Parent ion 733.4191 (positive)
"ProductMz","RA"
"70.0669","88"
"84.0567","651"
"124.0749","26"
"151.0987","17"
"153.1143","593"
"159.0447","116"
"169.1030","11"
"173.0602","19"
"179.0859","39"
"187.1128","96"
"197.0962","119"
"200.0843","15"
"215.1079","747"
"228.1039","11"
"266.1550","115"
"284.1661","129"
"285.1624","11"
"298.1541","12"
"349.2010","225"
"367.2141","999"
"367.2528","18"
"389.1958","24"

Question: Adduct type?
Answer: [2M+H]+
Question: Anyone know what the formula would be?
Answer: C21H26N4O2
Question: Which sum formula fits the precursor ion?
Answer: C42H53N8O4+
Question: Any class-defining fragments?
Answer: 70.0669 = pyrrolinium (proline/pyrrolidine immonium)
Question: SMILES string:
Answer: Cn1cnnc1C1CCCN1C(=O)C1CC12CC(C)(C)Oc1ccccc12
Question: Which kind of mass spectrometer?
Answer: Bruker timsTOF Pro 2
Question: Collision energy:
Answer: 60 eV
Question: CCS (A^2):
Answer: 254.3
